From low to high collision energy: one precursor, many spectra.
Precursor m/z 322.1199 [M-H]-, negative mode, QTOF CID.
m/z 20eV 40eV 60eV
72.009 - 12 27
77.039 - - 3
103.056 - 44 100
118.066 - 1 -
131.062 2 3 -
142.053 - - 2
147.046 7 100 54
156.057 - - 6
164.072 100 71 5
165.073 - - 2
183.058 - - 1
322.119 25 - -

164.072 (C9H10NO2-) is most intense at low collision energy but is overtaken by 103.056 (C8H7-) at high collision energy.
Formula: C18H17N3O3
Smiles: O=C(Cc1cn2ccccc2n1)NC(Cc1ccccc1)C(=O)O
